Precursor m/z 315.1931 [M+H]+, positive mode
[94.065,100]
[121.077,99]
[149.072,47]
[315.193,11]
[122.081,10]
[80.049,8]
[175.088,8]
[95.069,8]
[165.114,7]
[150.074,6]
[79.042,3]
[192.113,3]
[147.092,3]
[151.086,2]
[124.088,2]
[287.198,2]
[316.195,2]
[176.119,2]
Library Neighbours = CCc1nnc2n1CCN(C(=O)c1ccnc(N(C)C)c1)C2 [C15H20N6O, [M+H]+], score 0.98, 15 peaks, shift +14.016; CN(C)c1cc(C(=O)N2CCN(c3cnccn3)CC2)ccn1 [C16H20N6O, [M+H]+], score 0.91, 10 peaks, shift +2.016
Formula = C16H22N6O
Fragments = 192.113 C10H14N3O+; 175.088 C10H11N2O+; 165.114 C8H13N4+; 149.072 C8H9N2O+; 121.077 C7H9N2+; 80.049 C5H6N+; 79.042 C5H5N+
Smiles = CC(C)c1nnc2n1CCN(C(=O)c1ccnc(N(C)C)c1)C2
Instrument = Bruker timsTOF Pro 2
Collision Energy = 40 eV
Ccs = 182.7
